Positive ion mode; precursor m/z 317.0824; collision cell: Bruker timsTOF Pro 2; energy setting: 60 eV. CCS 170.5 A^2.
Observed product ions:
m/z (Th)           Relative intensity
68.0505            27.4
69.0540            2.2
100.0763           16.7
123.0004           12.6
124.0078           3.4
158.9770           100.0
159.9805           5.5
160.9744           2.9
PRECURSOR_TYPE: [M+H]+. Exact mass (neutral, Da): 316.0745. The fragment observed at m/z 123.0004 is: C7H4Cl+. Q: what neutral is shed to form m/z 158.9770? C7H14N2O2. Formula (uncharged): C14H18Cl2N2O2. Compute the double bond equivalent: 6. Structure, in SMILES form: COC1CNC(C(=O)N(C)Cc2cccc(Cl)c2Cl)C1.
